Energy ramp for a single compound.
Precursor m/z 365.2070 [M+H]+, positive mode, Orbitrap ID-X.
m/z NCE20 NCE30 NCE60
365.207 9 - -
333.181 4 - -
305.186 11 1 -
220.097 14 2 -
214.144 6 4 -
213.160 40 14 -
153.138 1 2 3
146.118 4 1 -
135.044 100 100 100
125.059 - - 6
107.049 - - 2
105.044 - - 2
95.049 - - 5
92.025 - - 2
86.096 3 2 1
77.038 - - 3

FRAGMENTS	305.186 C17H25N2O3+, 220.097 C12H14NO3+, 213.160 C11H21N2O2+, 135.044 C8H7O2+
FORMULA	C19H28N2O5
SMILES	COC(=O)C(CC(C)C)NC(=O)CCCNC(=O)c1ccc(OC)cc1
